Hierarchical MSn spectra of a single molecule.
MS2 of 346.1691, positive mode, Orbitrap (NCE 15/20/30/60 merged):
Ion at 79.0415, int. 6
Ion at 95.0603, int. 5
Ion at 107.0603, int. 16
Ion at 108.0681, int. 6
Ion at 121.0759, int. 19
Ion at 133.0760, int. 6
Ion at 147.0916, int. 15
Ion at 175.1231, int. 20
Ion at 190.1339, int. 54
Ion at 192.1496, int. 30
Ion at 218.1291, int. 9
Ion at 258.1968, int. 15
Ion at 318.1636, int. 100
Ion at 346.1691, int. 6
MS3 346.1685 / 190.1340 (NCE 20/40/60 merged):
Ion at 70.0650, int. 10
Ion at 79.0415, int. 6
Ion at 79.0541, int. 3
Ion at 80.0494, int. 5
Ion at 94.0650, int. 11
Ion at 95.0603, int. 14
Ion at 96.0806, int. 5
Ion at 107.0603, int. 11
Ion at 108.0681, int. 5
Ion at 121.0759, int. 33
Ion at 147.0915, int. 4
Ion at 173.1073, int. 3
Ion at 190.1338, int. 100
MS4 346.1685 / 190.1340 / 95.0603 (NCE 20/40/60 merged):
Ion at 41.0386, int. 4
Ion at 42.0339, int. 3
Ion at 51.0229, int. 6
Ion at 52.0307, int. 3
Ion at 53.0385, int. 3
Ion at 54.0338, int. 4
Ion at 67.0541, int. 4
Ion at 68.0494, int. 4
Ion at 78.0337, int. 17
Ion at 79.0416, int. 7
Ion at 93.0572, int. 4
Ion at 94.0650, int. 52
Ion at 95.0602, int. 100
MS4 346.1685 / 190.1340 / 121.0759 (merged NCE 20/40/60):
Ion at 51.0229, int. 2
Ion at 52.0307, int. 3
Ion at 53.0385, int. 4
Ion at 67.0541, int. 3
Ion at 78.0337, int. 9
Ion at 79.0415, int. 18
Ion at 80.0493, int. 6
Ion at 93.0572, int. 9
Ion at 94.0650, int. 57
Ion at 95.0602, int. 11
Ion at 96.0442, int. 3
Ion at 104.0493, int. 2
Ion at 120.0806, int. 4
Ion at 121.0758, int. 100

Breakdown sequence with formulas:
C17H24N5OS+, minus C6H8N2OS gives C11H16N3+, minus C6H9N gives C5H7N2+
C17H24N5OS+, minus C6H8N2OS gives C11H16N3+, minus C4H7N gives C7H9N2+
adduct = [M+H]+
formula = C17H23N5OS
smiles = c1cnccc1N1CCC(CNC(=O)c2snnc2CCC)CC1
